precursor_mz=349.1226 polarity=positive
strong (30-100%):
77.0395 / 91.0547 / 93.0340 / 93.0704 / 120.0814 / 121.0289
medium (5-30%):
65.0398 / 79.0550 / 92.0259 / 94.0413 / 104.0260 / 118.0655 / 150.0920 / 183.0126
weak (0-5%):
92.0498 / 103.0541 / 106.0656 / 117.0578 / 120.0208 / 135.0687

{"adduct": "[M+H]+", "formula": "C17H20N2O4S", "fragments": "120.0814 C8H10N+; 91.0547 C7H7+; 77.0395 C6H5+", "smiles": "COc1c(C)cnc(CNC(=O)c2ccc(S(C)(=O)=O)cc2)c1C", "instrument": "Bruker timsTOF Pro 2", "collision_energy": "60 eV", "ccs": "190.6"}
